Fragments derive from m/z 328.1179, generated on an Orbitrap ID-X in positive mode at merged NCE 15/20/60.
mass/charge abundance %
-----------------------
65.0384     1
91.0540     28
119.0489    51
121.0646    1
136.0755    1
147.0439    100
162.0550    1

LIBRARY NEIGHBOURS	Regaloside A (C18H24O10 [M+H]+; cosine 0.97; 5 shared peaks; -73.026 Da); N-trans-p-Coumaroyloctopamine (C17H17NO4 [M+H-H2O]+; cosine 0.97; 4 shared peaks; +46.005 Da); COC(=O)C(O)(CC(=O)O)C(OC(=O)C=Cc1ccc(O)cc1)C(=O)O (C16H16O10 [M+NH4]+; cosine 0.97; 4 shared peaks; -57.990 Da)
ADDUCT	[M+H]+
CANDIDATE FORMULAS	C18H17NO5 (-0.2 ppm), C10H19ClFN5O4 (-1.0 ppm), C15H18FNO6 (-3.6 ppm), C12H26NO3PS2 (+4.4 ppm), C11H19F6NOS (+4.5 ppm); 25 CHNOPSFCl formulas within 5 ppm
FORMULA	C18H17NO5
PRECURSOR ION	C18H18NO5+
CLASS	Carboxylic acids and derivatives / Amino acids, peptides, and analogues
SMILES	O=C(C=Cc1ccc(O)cc1)NC(Cc1ccc(O)cc1)C(=O)O
NAME	(2S)-3-(4-hydroxyphenyl)-2-[3-(4-hydroxyphenyl)prop-2-enamido]propanoic acid
REPORTED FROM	Theobroma cacao, Allium atroviolaceum
